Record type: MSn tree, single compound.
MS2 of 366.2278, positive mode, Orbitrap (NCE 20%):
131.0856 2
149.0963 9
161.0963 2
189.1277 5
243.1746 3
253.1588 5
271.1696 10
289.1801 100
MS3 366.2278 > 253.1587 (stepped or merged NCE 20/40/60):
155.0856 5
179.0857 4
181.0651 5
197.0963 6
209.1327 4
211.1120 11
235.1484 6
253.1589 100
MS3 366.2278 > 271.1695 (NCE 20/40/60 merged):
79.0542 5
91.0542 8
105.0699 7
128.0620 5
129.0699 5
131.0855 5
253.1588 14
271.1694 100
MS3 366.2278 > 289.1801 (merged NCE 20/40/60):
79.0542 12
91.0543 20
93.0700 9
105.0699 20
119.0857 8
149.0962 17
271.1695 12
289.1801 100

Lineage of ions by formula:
C20H32NO5+ -(C2H11NO4)-> C18H21O+
C20H32NO5+ -(C2H9NO3)-> C18H23O2+
C20H32NO5+ -(C2H7NO2)-> C18H25O3+
Adduct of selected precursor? [M+NH4]+
Top-ranked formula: C20H28O5
Canonical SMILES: CCC=CCC1C(=O)C=CC1(CCCCC1CCC(=O)O1)OC(C)=O
